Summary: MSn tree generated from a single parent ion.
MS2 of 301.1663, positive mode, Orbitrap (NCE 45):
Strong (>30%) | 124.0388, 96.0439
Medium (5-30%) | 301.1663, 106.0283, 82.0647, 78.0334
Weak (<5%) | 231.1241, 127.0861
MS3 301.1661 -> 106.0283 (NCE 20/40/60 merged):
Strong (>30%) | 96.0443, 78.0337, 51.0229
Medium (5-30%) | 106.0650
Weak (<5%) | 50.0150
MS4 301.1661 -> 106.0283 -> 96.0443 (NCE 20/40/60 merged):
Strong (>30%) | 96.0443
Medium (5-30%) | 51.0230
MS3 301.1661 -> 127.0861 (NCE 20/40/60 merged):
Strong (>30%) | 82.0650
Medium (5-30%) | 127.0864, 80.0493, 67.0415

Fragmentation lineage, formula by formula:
C16H21N4O2+ -(C10H17N3O)-> C6H4NO+
C16H21N4O2+ -(C10H10N2O)-> C6H11N2O+
Q: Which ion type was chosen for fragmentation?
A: [M+H]+
Q: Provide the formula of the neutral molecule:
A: C16H20N4O2
Q: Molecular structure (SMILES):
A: CC(C)c1nnc(C2CCN(C(=O)c3ccccn3)CC2)o1
